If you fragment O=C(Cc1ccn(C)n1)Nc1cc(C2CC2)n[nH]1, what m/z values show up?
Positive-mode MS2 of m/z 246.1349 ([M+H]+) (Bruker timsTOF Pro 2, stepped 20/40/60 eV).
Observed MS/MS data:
TALL [30-100%]: 124.0876 [C6H10N3+]	95.0610 [C5H7N2+]. MEDIUM [5-30%]: 123.0559 [C6H7N2O+]	96.0580. SHORT [0-5%]: 246.1357 [C12H16N5O+]	228.1251 [C12H14N5+]	83.0487	80.0503 [C5H6N+].
